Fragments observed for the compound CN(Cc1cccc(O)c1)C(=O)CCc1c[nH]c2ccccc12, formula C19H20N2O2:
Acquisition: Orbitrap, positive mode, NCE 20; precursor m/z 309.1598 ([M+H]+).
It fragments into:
m=107.049 h=45 (C7H7O+); m=130.065 h=51 (C9H8N+); m=138.091 h=100 (C8H12NO+); m=144.081 h=2 (C10H10N+); m=172.076 h=21 (C11H10NO+); m=180.102 h=3 (C10H14NO2+); m=184.076 h=8 (C12H10NO+); m=236.107 h=67; m=278.118 h=9 (C18H16NO2+); m=309.160 h=15 (C19H21N2O2+)
